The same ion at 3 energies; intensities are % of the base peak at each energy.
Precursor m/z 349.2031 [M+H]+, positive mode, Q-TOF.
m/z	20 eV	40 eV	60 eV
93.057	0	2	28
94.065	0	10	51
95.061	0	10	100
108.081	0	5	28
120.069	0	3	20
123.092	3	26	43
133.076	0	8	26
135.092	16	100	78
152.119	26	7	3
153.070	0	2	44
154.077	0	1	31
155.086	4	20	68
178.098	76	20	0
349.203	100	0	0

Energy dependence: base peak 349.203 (C21H25N4O+) at low CE -> 95.061 (C5H7N2+) at high CE.
{"formula": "C21H24N4O", "smiles": "C(CNC(=O)N1CCC(c2cnn(C)c2)C1)c1ccc2ccccc2c1"}
